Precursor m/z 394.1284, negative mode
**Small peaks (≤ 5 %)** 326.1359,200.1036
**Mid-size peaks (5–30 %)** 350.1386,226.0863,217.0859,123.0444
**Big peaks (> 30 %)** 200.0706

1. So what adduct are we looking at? [M-H]-
2. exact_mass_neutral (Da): 395.1369
3. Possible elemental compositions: C23H22FNO2S (+0.4 ppm), C10H21F4N7O3S (-1.5 ppm), C9H24Cl2FN9O3 (-1.6 ppm), C12H19F2N7O6 (-2.1 ppm), C22H21NO6 (-3.1 ppm); 67 CHNOPSFCl formulas within 5 ppm
4. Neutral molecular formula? C22H21NO6
5. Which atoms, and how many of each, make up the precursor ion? C22H20NO6-
6. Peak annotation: 350.1386 C21H20NO4-; 226.0863 C14H12NO2-; 217.0859 C13H13O3-; 200.0706 C12H10NO2-
7. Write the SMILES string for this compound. COc1ccc2c(C)c(CCC(=O)NC(C(=O)O)c3ccccc3)c(=O)oc2c1
8. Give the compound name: 2-[3-(7-METHOXY-4-METHYL-2-OXO-2H-CHROMEN-3-YL)PROPANAMIDO]-2-PHENYLACETIC ACID
9. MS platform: Orbitrap ID-X
10. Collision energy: 20% (normalized)
